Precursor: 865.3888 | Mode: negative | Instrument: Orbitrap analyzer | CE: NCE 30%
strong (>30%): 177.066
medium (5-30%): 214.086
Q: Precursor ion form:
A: [M-H]-
Q: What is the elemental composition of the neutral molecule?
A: C45H54N8O10
Q: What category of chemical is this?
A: Organic acids and derivatives > Peptidomimetics > Depsipeptides
Q: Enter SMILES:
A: C(=O)(NC1C(=O)NC(CC)C(=O)N2CCCC2C(=O)N(C)C(Cc2ccc(N(C)C)cc2)C(=O)N2CCC(=O)CC2C(=O)NC(c2ccccc2)C(=O)OC1C)c1ncccc1O
Q: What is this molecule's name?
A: Pristinamycin IA
Q: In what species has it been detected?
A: Streptomyces pristinaespiralis, Streptomyces virginiae
